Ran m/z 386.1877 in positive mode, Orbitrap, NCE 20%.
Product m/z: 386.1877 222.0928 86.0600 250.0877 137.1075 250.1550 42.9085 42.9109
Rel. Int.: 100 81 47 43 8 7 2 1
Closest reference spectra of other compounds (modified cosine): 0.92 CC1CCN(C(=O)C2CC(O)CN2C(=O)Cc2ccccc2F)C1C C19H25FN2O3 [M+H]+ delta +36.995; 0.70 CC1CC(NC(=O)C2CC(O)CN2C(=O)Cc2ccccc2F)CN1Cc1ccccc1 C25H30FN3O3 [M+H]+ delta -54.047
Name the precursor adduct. [M+H]+
Candidate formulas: C12H26F2N7O3P (+0.4 ppm), C21H24FN3O3 (+0.7 ppm), C16H33ClFN3S2 (+4.1 ppm); 36 CHNOPSFCl formulas within 5 ppm
Determine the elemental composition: C21H24FN3O3
Label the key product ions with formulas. 250.0877 C13H13FNO3+; 222.0928 C12H13FNO2+; 86.0600 C4H8NO+
Identify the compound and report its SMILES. CCc1cnccc1CNC(=O)C1CC(O)CN1C(=O)Cc1ccccc1F
